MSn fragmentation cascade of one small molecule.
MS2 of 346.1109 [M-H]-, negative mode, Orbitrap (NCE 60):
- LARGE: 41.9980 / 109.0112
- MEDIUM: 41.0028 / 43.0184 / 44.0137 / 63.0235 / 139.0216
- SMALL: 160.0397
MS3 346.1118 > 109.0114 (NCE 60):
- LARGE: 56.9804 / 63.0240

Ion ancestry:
C18H20NO4S- -(C12H15NO4)-> C6H5S-
FORMULA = C18H21NO4S
SMILES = COc1ccc(C(CCO)NC(=O)c2cc3c(s2)CCOC3)cc1
